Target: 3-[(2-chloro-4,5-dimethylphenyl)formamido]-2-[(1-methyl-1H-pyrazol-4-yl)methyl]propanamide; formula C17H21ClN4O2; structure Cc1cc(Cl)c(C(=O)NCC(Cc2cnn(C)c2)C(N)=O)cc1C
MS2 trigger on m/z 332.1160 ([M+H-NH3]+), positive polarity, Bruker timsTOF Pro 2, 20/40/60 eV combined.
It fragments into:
**Low abundance, 0-5%** 77.039 [C6H5+], 95.062 [C5H7N2+], 137.015 [C8H6Cl+], 137.072, 184.053 [C9H11ClNO+]
**Less abundant, 5-30%** 94.068, 103.056 [C8H7+], 139.031 [C8H8Cl+], 332.114 [C17H19ClN3O2+]
**Abundant, 30-100%** 167.027 [C9H8ClO+]
